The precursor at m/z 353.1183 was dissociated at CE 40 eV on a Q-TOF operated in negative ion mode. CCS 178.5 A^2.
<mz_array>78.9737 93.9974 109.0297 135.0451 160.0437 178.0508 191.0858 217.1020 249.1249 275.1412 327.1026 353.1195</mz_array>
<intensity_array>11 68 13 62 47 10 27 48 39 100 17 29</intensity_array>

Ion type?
[M-H]-
Determine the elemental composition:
C16H22N2O5S
Inferred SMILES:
CS(=O)(=O)NC1CCCC1CNC(=O)c1cccc2c1OCCO2
